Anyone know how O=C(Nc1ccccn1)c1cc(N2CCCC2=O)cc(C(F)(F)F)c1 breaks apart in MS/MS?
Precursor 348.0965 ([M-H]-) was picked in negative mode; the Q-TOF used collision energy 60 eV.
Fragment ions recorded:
S, > 30 %: 84.0456 [C4H6NO-], 143.0110 [C7H2F3-], 92.9959, 228.0642 [C11H9F3NO-]
M, 5–30 %: 160.0209, 140.0497 [C10H6N-], 180.0259, 171.0283, 119.0244 [C6H3N2O-]
W, ≤ 5 %: 208.0578 [C11H8F2NO-], 199.0243, 116.9947, 245.0720, 188.0499, 168.0443 [C11H6NO-], 200.0329 [C9H5F3NO-]
Collision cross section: 184.6
